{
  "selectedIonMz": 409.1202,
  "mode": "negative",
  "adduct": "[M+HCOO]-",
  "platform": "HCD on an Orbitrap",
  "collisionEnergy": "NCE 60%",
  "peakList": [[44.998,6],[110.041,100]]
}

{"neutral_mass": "364.1223", "formula": "C21H17FN2O3", "rdbe": "14", "smiles": "c1cc(F)ccc1N1CC(CNC(=O)c2cccc3ccccc23)OC1=O"}
